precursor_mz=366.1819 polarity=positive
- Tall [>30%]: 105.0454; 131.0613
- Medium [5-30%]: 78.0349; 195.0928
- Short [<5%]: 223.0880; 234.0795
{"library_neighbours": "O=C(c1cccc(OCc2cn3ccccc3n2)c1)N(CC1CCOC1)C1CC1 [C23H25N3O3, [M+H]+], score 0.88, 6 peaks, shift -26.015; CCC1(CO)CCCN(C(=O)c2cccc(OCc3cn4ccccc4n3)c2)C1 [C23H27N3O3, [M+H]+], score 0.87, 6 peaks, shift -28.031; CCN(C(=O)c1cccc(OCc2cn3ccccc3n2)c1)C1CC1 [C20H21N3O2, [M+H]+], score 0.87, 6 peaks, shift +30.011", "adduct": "[M+H]+", "neutral_mass": "365.1739", "candidate_formulas": "C21H23N3O3 (+1.9 ppm), C10H26ClF2N7O3 (-2.0 ppm), C15H28ClN3O5 (+7.9 ppm), C13H24FN5O6 (+9.8 ppm); 56 CHNOPSFCl formulas within 10 ppm", "formula": "C21H23N3O3", "fragments": "234.0795 C15H10N2O+; 223.0880 C14H11N2O+; 195.0928 C13H11N2+; 131.0613 C8H7N2+; 78.0349 C5H4N+", "smiles": "CC1CN(C(=O)c2cccc(OCc3cn4ccccc4n3)c2)CC1CO", "instrument": "Bruker timsTOF Pro 2", "collision_energy": "60 eV", "ccs": "189.7"}
